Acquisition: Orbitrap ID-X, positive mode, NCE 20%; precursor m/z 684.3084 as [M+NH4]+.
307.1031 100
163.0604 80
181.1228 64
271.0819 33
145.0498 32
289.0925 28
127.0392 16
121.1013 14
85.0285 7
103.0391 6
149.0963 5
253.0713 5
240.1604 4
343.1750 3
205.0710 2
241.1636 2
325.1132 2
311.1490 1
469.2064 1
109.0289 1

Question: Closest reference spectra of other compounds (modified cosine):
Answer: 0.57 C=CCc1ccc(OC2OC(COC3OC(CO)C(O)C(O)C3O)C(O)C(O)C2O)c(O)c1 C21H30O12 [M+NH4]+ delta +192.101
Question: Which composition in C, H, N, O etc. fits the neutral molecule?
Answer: C29H46O17
Question: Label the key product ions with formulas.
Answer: 307.1031 C12H19O9+; 289.0925 C12H17O8+; 271.0819 C12H15O7+; 181.1228 C11H17O2+; 163.0604 C6H11O5+; 145.0498 C6H9O4+; 127.0392 C6H7O3+; 121.1013 C9H13+
Question: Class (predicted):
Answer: Lipids and lipid-like molecules > Saccharolipids
Question: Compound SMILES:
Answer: C=CC(C)(CCC=C(C)C(=O)OC)OC1OC(COC(=O)CC(C)(O)CC(=O)O)C(OC2OC(CO)C(O)C(O)C2O)C(O)C1O
